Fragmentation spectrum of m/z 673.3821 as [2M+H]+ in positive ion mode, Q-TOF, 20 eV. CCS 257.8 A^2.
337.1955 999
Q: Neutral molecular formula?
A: C18H28N2O2S
Q: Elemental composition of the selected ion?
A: C36H57N4O4S2+
Q: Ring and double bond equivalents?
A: 6
